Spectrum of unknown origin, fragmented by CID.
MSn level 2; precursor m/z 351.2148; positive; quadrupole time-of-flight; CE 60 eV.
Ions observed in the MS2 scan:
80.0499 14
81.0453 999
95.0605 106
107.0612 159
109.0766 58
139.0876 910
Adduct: [M+H]+. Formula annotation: C16H26N6O3. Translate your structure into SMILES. CCn1c(C2CC(OC)CN2Cc2cnn(CCOC)c2)n[nH]c1=O.
